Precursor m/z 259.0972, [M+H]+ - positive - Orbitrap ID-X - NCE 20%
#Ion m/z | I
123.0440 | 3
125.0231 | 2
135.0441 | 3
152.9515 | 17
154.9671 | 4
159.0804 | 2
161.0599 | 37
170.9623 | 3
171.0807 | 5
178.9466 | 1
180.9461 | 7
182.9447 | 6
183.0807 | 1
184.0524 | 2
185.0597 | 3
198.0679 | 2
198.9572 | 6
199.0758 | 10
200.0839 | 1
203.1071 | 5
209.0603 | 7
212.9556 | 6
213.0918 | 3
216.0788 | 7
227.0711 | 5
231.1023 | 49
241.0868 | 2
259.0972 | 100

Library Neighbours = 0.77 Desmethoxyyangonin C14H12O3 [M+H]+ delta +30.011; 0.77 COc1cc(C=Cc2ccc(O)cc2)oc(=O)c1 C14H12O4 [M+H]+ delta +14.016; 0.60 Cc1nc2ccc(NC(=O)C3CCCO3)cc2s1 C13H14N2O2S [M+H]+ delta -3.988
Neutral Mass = 258.0892
Formula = C15H14O4
Precursor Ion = C15H15O4+
Class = Kavalactones
Smiles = COc1ccc(C=Cc2cc(OC)cc(=O)o2)cc1
Name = Yangonin
Main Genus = Piper
